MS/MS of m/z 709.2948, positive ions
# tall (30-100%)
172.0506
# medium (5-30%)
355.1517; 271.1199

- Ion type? [2M+H]+
- Formula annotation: C17H18N6O3
- Give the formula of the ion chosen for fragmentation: C34H37N12O6+
- Candidate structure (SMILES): Cc1noc(C2C(C)OCCN2C(=O)c2cccc(-c3ncn[nH]3)c2)n1
- Instrument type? Bruker timsTOF Pro 2
- Energy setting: 40 eV
- Collision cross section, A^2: 259.5
